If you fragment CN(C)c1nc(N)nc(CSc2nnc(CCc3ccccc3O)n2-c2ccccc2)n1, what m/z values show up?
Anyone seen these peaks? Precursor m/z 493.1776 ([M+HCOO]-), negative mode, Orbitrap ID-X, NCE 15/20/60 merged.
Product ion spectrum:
mz,intensity,formula
44.9976,45,
57.9750,246,
83.9905,25,
111.9965,22,
113.0044,514,
117.0449,210,
126.0122,52,C4H4N3S-
188.0273,44,C9H6N3S-
189.0351,418,
202.0430,49,C10H8N3S-
219.0455,999,
295.0766,31,
447.1699,515,C22H23N8OS-
